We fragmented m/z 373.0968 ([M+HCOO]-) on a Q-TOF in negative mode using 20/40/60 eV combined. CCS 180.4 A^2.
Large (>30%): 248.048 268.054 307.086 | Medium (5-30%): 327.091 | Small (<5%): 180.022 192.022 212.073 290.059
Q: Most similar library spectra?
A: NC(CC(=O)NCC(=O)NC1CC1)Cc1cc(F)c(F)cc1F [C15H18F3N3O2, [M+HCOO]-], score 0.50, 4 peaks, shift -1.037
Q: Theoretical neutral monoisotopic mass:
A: 328.0990
Q: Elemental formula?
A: C15H18ClFN2O3
Q: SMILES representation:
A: Cc1ccc(C(=O)N2CCCC(O)(CC(N)=O)C2)c(F)c1Cl
